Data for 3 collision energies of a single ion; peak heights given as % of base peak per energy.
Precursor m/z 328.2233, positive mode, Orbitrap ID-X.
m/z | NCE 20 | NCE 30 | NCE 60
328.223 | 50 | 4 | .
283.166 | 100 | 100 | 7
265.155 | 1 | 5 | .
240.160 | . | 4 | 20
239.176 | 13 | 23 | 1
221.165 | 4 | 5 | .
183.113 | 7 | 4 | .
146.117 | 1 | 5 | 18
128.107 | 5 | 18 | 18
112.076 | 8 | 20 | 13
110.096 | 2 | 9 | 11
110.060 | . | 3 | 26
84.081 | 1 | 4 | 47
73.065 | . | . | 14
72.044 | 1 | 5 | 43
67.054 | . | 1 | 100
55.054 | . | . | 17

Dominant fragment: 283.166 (C14H23N2O4+) at low energy, 67.054 (C5H7+) at high energy.
{"adduct": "[M+H]+", "formula": "C16H29N3O4", "smiles": "CN(C)C(=O)N1CCC(C(=O)N2CC(CO)OC(C)(C)C2)CC1"}
